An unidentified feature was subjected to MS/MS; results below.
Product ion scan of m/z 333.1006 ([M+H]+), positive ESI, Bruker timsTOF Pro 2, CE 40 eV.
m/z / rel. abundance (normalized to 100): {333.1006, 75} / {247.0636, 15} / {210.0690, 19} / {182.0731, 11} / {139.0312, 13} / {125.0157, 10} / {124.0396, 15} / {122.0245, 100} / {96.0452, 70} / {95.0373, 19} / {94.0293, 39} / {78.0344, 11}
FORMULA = C17H17ClN2O3
GROUPS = amide; benzene ring; pyridine; morpholine; aryl chloride
SMILES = CC1COC(c2ccccc2Cl)CN1C(=O)c1cc[nH]c(=O)c1
